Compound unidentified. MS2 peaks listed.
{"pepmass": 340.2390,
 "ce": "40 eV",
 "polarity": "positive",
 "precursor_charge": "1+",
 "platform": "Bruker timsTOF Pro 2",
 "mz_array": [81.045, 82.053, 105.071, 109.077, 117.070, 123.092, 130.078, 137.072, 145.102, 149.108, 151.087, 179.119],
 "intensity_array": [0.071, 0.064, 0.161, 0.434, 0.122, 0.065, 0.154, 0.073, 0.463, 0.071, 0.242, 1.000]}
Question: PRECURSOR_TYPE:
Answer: [M+H]+
Question: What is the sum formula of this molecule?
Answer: C21H29N3O
Question: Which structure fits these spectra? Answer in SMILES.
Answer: CCn1ccnc1C1OCCCC1NC1CC(c2cccc(C)c2)C1
